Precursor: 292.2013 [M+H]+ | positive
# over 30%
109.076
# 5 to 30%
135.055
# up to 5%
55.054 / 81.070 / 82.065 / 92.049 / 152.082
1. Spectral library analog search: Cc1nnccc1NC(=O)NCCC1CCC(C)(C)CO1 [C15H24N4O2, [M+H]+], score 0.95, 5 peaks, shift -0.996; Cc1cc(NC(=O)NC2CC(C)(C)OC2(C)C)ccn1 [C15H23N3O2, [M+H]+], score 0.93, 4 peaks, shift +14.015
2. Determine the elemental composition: C16H25N3O2
3. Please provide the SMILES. OCC(C)(NC(=O)Nc1ccncc1C)C1CCCCC1
4. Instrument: Orbitrap ID-X
5. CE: 60% (normalized)
